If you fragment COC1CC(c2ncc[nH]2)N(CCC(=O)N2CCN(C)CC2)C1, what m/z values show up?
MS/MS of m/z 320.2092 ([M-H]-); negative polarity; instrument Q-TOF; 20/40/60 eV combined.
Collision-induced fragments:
92.025	5
107.061	4
132.057	6
134.073	18
166.099	100
320.209	7
CCS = 178.4
